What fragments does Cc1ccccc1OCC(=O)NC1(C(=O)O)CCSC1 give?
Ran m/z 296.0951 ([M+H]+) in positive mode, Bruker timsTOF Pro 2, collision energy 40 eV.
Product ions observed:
mz = np.array([85.0116,87.0268,91.0552,93.0707,102.0381,114.0379,121.0655,131.0169])
height = np.array([16,9,100,13,6,15,65,10])
CCS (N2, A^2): 165.7
